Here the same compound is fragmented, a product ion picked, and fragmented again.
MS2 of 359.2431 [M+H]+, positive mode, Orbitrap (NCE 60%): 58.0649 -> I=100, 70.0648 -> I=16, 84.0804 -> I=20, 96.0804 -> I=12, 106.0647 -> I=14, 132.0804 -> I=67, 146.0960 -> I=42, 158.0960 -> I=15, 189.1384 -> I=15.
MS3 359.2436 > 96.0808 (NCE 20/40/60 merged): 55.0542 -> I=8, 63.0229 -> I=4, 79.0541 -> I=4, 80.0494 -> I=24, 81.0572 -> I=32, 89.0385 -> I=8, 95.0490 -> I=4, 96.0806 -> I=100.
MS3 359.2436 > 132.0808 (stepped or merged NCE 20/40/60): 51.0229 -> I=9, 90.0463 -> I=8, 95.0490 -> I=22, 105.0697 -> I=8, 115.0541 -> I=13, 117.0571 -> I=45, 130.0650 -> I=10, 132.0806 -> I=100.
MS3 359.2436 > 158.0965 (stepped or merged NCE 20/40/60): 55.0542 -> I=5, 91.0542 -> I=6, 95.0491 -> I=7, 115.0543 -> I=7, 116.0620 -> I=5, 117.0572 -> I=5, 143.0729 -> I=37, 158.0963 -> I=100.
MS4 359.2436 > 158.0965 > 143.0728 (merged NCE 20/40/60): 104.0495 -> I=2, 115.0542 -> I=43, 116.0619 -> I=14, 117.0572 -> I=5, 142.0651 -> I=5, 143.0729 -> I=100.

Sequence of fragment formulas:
C20H31N4O2+ -(C14H21N3O2)-> C6H10N+
C20H31N4O2+ -(C11H21N3O2)-> C9H10N+
C20H31N4O2+ -(C9H19N3O2)-> C11H12N+ -(CH3)-> C10H9N+
formula: C20H30N4O2
smiles: CC(=O)NC1CCCN(C(=O)CN2CCCN(c3ccccc3)CC2)C1
